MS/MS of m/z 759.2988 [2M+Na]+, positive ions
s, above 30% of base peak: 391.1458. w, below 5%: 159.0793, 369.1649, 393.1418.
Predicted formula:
C21H24N2O2S
rdbe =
11
Q: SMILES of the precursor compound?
O=C(c1ccc2c(c1)CCCC2)N1CCCN(C(=O)c2cccs2)CC1
Instrument:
Bruker timsTOF Pro 2
Which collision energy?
60 eV
CCS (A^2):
268.9
